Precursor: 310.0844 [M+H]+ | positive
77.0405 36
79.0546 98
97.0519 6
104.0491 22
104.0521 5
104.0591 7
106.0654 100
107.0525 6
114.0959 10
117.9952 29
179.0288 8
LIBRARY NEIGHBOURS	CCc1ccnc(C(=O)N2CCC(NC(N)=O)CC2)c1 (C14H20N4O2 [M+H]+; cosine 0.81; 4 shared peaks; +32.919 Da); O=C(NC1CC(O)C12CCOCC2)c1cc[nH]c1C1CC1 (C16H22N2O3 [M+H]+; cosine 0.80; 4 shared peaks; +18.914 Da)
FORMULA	C13H15N3O4S
GROUPS	amide; sulfonamide; benzene ring
SMILES	Cc1noc(C)c1S(=O)(=O)NC(C(N)=O)c1ccccc1
INSTRUMENT	Bruker timsTOF Pro 2
COLLISION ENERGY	60 eV
CCS	165.9
